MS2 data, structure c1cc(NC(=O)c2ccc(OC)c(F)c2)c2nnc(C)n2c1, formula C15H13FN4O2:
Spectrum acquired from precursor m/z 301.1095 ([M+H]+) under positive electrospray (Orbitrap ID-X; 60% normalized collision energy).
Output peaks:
95.0491: 10, 97.0448: 6 (C6H6F+), 105.0447: 6
110.0163: 5 (C6H3FO+), 113.0397: 5 (C6H6FO+), 123.0353: 9
143.0503: 9, 151.0428: 45 (C8H6FNO+), 153.0345: 100 (C8H6FO2+)
153.0462: 20, 199.0541: 6, 212.0622: 4
227.0492: 21, 228.0571: 9, 240.0807: 56
241.0648: 6, 242.0725: 61, 252.0807: 9 (C14H9FN4+)
268.0758: 16 (C14H9FN4O+), 283.0995: 5 (C15H12FN4O+)
